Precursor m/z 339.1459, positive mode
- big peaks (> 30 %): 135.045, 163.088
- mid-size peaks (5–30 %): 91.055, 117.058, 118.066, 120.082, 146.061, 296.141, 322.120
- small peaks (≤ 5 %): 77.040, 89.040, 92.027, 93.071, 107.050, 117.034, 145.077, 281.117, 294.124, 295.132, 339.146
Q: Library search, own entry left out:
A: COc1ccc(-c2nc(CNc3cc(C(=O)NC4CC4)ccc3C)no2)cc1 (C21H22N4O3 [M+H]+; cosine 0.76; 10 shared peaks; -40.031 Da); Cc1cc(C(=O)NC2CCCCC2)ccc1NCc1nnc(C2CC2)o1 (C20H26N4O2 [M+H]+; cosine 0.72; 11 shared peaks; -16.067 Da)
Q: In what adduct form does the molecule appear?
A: [M+H]+
Q: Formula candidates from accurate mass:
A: C18H18N4O3 (+2.2 ppm), C10H22N6O5S (+4.1 ppm), C12H20F2N4O5 (-4.6 ppm), C15H19F5N2O (-9.3 ppm); 53 CHNOPSFCl formulas within 10 ppm
Q: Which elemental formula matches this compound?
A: C18H18N4O3
Q: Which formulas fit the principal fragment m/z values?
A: 163.088 C9H11N2O+; 146.061 C9H8NO+; 120.082 C8H10N+
Q: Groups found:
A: amide, methoxy, aniline nitrogen, benzene ring
Q: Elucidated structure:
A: COc1ccc(-c2nc(CNc3ccc(C(N)=O)c(C)c3)no2)cc1
Q: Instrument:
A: Bruker timsTOF Pro 2
Q: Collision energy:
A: 20/40/60 eV combined
Q: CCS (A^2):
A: 192.2
